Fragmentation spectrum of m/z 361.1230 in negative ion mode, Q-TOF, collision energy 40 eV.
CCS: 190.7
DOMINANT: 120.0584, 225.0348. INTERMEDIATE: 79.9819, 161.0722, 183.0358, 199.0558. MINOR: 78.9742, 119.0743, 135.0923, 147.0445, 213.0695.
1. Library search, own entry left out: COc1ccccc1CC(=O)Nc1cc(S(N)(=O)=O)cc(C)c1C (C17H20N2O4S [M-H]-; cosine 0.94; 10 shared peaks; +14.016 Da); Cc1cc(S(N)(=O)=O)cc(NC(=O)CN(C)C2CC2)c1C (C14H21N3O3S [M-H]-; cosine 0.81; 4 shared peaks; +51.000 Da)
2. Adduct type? [M-H]-
3. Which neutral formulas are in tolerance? C18H22N2O4S (+0.7 ppm), C11H19F5N6S (-2.6 ppm), C15H20F2N2O6 (+3.7 ppm); 102 CHNOPSFCl formulas within 10 ppm
4. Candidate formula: C18H22N2O4S
5. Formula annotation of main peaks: 183.0358 C8H9NO2S-; 120.0584 C8H8O-; 79.9819 H2NO2S-
6. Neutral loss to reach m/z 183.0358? C10H12NO2
7. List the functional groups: amide; methoxy; sulfonamide; benzene ring
8. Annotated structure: COc1ccc(C)cc1CC(=O)Nc1cc(S(N)(=O)=O)cc(C)c1C
